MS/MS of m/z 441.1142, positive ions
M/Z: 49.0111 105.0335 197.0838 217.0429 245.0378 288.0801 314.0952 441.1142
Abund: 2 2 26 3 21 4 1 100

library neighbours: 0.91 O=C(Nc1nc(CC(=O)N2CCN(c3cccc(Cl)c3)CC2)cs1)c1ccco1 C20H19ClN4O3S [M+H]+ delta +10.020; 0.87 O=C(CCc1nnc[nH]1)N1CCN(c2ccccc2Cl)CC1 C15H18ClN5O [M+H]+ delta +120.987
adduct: [M+H]+
neutral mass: 440.1074
candidate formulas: C11H19F2N10O3PS (+0.3 ppm), C20H17FN6O3S (+0.5 ppm), C22H21ClN4O2S (-1.0 ppm), C25H19F3O2S (+2.6 ppm); 148 CHNOPSFCl formulas within 5 ppm
formula: C22H21ClN4O2S
fragments: 288.0801 C14H14N3O2S+, 245.0378 C12H9N2O2S+, 217.0429 C11H9N2OS+, 197.0838 C10H14ClN2+
smiles: O=C(Nc1nc(CC(=O)N2CCN(c3ccccc3Cl)CC2)cs1)c1ccccc1
instrument: Orbitrap ID-X
collision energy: NCE 20%
